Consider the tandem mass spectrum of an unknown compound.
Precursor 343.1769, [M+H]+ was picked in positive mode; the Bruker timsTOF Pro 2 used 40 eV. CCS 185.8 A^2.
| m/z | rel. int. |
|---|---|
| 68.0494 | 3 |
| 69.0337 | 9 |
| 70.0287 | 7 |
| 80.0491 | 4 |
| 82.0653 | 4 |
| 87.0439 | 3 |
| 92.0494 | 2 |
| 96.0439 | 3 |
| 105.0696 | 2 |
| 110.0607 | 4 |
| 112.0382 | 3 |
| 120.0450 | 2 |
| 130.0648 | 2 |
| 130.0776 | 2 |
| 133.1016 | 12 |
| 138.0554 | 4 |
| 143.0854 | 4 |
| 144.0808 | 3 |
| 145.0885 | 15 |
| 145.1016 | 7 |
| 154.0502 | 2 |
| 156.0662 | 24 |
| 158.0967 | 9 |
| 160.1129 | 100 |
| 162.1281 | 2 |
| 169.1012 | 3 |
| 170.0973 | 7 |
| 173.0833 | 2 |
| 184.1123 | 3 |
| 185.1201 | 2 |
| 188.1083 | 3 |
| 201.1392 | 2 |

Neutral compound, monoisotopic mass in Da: 342.1692. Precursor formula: C18H23N4O3+. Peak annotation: 160.1129 C11H14N+; 158.0967 C11H12N+; 145.0885 C10H11N+; 133.1016 C10H13+; 69.0337 C4H5O+. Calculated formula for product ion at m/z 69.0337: C4H5O+. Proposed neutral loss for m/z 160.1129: C7H9N3O3. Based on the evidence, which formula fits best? C18H22N4O3. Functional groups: amide; alcohol; benzene ring. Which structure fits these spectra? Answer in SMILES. C1(O)COCC1n1cc(C(=O)N2CCc3c(C)cc(C)cc3C2)nn1.
